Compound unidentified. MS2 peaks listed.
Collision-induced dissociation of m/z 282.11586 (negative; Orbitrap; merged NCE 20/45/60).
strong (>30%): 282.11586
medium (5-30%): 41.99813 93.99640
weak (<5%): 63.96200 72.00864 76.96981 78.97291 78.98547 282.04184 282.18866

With [M-H]- as the ion type, we get M = 282.11586 + 1.0073 = 283.1231.
Formula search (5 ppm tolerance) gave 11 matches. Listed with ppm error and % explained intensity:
C11H19F2NO5 0.0 ppm, 60%
C8H22N5O2PS -0.2 ppm, 100%
C7H18FN7O2S +1.6 ppm, 100%
C14H21NO3S -3.8 ppm, 100%
C14H18FNO4 +4.1 ppm, 60%
Rather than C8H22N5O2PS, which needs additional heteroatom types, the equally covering C14H21NO3S is selected (-3.8 ppm, RDBE 5).
My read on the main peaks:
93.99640 CH4NO2S-, loss of C13H16O
76.96981 CHO2S-, loss of C13H19NO
41.99813 CNO-, loss of C13H20O2S; cyanate
Bond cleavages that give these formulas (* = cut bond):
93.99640 *NS(C)(=O)=O
76.96981 *S(C)(=O)=O
Chemical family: Lipids and lipid-like molecules > Prenol lipids > Monoterpenoids
Identification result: reparixin (C14H21NO3S) with SMILES CC(C)Cc1ccc(C(C)C(=O)NS(C)(=O)=O)cc1.
